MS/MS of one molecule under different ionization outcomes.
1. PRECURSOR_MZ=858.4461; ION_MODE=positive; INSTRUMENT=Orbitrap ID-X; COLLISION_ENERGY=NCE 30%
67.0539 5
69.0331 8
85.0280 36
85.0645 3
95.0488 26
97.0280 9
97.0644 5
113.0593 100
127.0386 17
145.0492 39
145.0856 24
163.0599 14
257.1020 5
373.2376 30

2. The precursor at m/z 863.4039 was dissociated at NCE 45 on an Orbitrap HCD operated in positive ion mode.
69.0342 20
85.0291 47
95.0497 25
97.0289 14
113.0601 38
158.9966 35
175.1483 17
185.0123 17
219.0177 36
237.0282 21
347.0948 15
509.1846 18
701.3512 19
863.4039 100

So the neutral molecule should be 840.4123 from 858.4461 as [M+NH4]+, 840.4147 from 863.4039 as [M+Na]+.
Empirical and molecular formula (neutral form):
C42H64O17
Determine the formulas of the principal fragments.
from the [M+Na]+ precursor, 701.3512 C36H54NaO12+; 113.0601 C6H9O2+; 95.0497 C6H7O+; 85.0291 C4H5O2+; 69.0342 C4H5O+
Which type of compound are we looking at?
Organic oxygen compounds > Organooxygen compounds > Carbohydrates and carbohydrate conjugates
What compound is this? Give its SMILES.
C1CC(OC2CC(OC)C(OC3OC(COC4OC(CO)C(O)C(O)C4O)C(O)C(O)C3O)C(C)O2)CC2CCC34CCC(C5=CC(=O)OC5)C(C)(CCC3C12C)C4=O
Usual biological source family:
Apocynaceae
